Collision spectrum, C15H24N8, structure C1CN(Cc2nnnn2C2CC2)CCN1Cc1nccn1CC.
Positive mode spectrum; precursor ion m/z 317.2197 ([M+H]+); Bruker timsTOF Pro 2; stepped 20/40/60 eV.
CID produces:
s (> 30 %): 109.077 [C6H9N2+] 207.161 [C11H19N4+] 317.220 [C15H25N8+]
m (5–30 %): 81.046 [C4H5N2+] 97.077 [C5H9N2+] 98.085 [C5H10N2+] 99.092 [C5H11N2+] 111.093 [C6H11N2+] 150.103 [C8H12N3+] 164.119 [C9H14N3+] 193.145 [C10H17N4+] 221.152 [C10H17N6+]
w (≤ 5 %): 83.062 [C4H7N2+] 95.061 [C5H7N2+] 138.103 [C7H12N3+] 191.130 [C10H15N4+]
Collision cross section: 172.0
